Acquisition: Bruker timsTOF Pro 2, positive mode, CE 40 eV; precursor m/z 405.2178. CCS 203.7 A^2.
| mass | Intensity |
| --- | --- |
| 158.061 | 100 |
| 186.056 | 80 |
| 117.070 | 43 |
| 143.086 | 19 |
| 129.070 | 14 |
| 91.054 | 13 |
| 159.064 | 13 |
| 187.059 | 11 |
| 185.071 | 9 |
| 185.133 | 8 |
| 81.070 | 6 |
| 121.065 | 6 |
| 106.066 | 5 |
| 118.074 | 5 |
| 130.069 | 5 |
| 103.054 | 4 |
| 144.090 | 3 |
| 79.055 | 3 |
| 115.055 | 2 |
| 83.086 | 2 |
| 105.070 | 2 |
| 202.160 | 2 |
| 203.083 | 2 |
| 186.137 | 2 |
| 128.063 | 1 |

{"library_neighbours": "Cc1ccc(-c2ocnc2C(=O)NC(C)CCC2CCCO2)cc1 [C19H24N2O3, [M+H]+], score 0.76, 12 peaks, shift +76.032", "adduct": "[M+H]+", "candidate_formulas": "C18H28N8OS (-0.4 ppm), C25H28N2O3 (+1.3 ppm), C18H33N2O6P (+7.2 ppm), C12H28ClF3N10 (-8.4 ppm); 86 CHNOPSFCl formulas within 10 ppm", "formula": "C25H28N2O3", "fragments": "186.056 C11H8NO2+; 158.061 C10H8NO+; 117.070 C9H9+", "diagnostic_ions": "91.054 = benzyl/tropylium", "rdbe": "13", "groups": "amide, alcohol, benzene ring, pyridine", "smiles": "c12ccccc1cc(CC(=O)NC(c1ccccc1)C1(CO)CCCCC1)c(=O)[nH]2"}
